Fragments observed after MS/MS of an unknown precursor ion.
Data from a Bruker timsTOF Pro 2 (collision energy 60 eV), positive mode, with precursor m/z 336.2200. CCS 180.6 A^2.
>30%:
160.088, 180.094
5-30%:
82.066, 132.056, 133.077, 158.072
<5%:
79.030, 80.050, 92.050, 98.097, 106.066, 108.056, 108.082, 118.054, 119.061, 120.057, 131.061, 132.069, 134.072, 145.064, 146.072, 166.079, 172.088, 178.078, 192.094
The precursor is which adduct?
[M+H]+
Elemental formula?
C17H26FN5O
Top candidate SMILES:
CN(CC(=O)N1CCCCC1)CC1CC(F)CN1c1ccncn1
